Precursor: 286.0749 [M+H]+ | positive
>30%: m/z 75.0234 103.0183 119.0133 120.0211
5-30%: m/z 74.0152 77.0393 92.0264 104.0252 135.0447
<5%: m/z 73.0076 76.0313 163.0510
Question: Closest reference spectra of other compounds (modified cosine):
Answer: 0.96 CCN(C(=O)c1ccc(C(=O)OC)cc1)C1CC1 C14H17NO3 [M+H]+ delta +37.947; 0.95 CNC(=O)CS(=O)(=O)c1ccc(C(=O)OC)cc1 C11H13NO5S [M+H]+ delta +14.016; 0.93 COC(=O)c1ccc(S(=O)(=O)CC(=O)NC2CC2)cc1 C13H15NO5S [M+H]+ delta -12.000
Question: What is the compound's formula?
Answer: C12H15NO5S
Question: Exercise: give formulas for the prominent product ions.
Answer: 120.0211 C7H4O2+; 119.0133 C7H3O2+; 75.0234 C6H3+
Question: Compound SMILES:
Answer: CCNC(=O)CS(=O)(=O)c1ccc(C(=O)OC)cc1
Question: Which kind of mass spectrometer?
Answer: Bruker timsTOF Pro 2
Question: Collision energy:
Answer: 60 eV
